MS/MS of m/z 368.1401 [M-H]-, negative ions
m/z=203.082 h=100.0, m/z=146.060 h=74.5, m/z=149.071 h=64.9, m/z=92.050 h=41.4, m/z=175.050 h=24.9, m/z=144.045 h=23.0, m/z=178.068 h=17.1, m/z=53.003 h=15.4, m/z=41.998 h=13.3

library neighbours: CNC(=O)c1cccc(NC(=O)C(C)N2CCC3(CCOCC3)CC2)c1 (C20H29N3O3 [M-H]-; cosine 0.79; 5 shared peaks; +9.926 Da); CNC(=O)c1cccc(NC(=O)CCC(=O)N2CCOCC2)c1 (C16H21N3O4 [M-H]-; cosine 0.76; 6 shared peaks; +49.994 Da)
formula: C20H20FN3O3
precursor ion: C20H19FN3O3-
fragments: 203.082 C11H11N2O2-; 175.050 C9H7N2O2-; 149.071 C8H9N2O-; 146.060 C9H8NO-; 144.045 C9H6NO-; 92.050 C6H6N-; 53.003 C3HO-; 41.998 CNO-
diagnostic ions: 41.998 = cyanate
rdbe: 12
smiles: c1(C(=O)NC)cccc(NC(=O)C2CC(=O)N(c3ccc(F)c(C)c3)C2)c1
instrument: Orbitrap ID-X
collision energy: 60% (normalized)
